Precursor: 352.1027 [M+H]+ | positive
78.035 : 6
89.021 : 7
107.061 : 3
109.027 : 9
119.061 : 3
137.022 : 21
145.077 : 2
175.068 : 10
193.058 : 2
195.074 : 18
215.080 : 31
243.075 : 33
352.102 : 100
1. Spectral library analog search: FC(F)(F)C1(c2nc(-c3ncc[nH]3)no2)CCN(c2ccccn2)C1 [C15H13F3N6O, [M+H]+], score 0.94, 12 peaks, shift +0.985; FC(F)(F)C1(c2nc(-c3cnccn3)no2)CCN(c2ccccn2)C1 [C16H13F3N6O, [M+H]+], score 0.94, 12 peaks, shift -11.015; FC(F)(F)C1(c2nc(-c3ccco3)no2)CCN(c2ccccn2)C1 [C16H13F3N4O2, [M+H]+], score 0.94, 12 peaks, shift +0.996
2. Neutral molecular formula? C15H12F3N5O2
3. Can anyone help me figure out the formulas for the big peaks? 215.080 C10H10F3N2+, 109.027 C4H4F3+, 89.021 C4H3F2+
4. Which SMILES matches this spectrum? C1CN(c2ccccn2)CC1(c1nc(-c2cocn2)no1)C(F)(F)F
5. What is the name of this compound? 2-{3-[3-(1,3-oxazol-4-yl)-1,2,4-oxadiazol-5-yl]-3-(trifluoromethyl)pyrrolidin-1-yl}pyridine
6. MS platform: Bruker timsTOF Pro 2
7. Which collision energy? stepped 20/40/60 eV
8. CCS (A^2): 167.6
